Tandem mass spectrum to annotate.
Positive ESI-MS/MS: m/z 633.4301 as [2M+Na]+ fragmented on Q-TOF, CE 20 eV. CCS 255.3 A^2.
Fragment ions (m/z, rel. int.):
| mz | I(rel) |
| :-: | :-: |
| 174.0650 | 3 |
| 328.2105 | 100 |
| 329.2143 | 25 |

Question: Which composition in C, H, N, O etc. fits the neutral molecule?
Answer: C16H27N5O
Question: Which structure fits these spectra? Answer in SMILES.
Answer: Cc1cnn(CCNC(=O)N2CCN(C3CC3)CC(C)C2)c1
